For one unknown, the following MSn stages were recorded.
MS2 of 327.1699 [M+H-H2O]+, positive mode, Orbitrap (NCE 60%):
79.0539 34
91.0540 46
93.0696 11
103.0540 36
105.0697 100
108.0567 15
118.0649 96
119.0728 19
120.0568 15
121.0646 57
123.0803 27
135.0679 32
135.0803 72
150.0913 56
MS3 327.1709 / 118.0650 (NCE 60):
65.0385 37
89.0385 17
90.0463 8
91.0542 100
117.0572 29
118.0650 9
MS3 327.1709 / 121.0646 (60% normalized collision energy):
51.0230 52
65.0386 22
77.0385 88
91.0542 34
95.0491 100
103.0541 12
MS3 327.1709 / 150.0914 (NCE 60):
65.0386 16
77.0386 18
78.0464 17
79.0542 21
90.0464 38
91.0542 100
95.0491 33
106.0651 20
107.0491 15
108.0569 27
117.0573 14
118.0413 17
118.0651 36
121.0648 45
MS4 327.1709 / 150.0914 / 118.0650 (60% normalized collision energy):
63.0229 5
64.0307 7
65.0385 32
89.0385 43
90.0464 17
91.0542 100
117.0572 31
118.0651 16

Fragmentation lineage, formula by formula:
C19H23N2O3+, minus C11H15NO3 gives C8H8N+
C19H23N2O3+, minus C11H14N2O2 gives C8H9O+
C19H23N2O3+, minus C10H11NO2 gives C9H12NO+, minus CH4O gives C8H8N+
formula	C19H24N2O4
smiles	COc1cccc(C(O)CNC(=O)NC(C)c2cccc(OC)c2)c1
